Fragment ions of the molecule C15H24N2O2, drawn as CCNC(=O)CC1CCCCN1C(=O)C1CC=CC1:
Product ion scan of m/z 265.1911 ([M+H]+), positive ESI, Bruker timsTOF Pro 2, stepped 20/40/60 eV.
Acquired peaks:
Medium, 5-30%: m/z 67.0554 126.0924 171.1503
Tall, >30%: m/z 84.0817 178.1237 220.1339
